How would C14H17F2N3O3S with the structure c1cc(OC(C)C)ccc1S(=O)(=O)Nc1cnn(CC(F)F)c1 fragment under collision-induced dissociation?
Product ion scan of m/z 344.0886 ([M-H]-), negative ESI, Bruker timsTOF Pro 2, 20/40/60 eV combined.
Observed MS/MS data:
344.0888 100 = C14H16F2N3O3S- / 184.0578 68 / 199.0436 16 = C9H11O3S- / 108.0219 15 / 118.0302 15 / 92.0270 14 / 155.9882 9 / 120.0470 4 / 135.0818 3 = C9H11O- / 137.0410 3 / 301.0338 3 = C11H9F2N3O3S- / 172.0519 3
Ion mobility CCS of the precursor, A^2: 181.8
